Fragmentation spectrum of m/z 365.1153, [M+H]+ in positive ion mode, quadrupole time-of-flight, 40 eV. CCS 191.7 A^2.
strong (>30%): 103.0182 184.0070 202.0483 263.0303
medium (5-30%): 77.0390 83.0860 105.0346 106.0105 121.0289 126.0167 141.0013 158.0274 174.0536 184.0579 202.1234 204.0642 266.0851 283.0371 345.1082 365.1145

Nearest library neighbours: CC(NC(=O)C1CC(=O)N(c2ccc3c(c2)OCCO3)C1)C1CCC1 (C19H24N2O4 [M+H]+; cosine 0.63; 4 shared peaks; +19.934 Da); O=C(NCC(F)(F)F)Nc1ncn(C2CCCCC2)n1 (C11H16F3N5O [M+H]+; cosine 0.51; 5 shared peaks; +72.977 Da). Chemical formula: C15H19F3N2O3S. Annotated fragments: 283.0371 C9H10F3N2O3S+, 263.0303 C9H9F2N2O3S+, 202.0483 C9H7F3NO+, 184.0070 C7H6NO3S+, 126.0167 C3H3F3NO+, 106.0105 C3H2F2NO+, 103.0182 C7H3O+, 77.0390 C6H5+. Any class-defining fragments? 77.0390 = phenyl. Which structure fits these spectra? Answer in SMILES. O=C(NCC(F)(F)F)c1ccc(S(=O)(=O)NC2CCCCC2)cc1.
